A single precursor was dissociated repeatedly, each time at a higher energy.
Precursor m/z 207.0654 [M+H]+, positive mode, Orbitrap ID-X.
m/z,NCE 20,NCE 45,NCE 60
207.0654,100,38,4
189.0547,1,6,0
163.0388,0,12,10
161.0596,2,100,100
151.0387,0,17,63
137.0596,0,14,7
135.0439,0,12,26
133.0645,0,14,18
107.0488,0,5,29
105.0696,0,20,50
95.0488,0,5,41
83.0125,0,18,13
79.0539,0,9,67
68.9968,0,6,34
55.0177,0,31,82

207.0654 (C11H11O4+) is most intense at low collision energy but is overtaken by 161.0596 (C10H9O2+) at high collision energy.
Formula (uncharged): C11H10O4. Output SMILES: Cc1cc(O)cc2c(=O)oc(CO)cc12.
